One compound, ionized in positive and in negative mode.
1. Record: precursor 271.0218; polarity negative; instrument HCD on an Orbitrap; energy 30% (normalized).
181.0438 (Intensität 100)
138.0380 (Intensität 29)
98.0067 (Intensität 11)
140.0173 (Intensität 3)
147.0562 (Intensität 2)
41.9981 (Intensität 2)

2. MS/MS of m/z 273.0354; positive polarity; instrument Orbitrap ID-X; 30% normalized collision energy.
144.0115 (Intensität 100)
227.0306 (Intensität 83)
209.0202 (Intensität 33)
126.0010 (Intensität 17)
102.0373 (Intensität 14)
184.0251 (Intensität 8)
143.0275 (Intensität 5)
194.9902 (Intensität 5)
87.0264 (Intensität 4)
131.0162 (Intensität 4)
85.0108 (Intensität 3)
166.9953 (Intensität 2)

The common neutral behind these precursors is 272.0291 from 271.0218 as [M-H]-; 272.0281 from 273.0354 as [M+H]+.
FORMULA: C10H12N2O3S2
FRAGMENTS: from the [M+H]+ precursor, 227.0306 C9H11N2OS2+; 209.0202 C9H9N2S2+; 144.0115 C5H6NO2S+; 126.0010 C5H4NOS+; 102.0373 C4H8NS+
SMILES: Cc1nc(C(=O)NC2(C(=O)O)CCSC2)cs1
